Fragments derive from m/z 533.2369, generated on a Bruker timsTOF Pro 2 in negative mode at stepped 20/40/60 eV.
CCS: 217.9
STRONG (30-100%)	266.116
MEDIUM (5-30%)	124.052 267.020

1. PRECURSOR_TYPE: [2M-H]-
2. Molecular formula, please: C12H17N3O4
3. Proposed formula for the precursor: C24H33N6O8-
4. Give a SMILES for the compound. C1CC(CNC(=O)c2cc(C)[nH]n2)(C(=O)O)CCO1
